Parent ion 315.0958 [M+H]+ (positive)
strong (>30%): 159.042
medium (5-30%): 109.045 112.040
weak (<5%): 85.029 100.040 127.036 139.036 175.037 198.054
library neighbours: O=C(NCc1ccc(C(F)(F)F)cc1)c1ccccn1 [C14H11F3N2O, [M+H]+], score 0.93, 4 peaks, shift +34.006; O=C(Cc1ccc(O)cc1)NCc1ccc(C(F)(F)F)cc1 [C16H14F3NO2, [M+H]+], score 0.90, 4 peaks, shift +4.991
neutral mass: 314.0878
formula: C14H13F3N2O3
rdbe: 8
smiles: Cc1cc(OCC(=O)NCc2ccc(C(F)(F)F)cc2)no1
name: 2-[(5-methyl-1,2-oxazol-3-yl)oxy]-N-{[4-(trifluoromethyl)phenyl]methyl}acetamide
instrument: Bruker timsTOF Pro 2
collision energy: 40 eV
ccs: 170.5
